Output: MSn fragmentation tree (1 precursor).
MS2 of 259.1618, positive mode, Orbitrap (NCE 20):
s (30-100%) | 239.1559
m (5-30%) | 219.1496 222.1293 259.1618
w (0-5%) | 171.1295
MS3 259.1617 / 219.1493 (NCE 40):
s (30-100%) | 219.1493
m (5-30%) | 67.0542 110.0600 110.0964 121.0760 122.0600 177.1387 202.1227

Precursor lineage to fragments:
C13H21F2N2O+, minus F2H2 gives C13H19N2O+
Which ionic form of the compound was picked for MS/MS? [M+H]+
Which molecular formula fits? C13H20F2N2O
SMILES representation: CC(F)(F)C1(C(=O)N2CC3CCCC3(N)C2)CC1
